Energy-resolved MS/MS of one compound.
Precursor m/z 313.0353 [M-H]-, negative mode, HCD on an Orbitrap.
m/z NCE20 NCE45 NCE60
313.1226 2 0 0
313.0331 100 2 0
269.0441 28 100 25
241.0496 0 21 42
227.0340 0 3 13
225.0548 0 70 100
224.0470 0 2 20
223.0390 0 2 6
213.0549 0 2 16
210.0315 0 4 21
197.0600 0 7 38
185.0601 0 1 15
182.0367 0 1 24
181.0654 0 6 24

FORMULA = C16H10O7
NP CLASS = Polyketides; Polycyclic aromatic polyketides
SMILES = Cc1cc2c(c(O)c1C(=O)O)C(=O)c1c(O)cc(O)cc1C2=O
NAME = Endocrocin
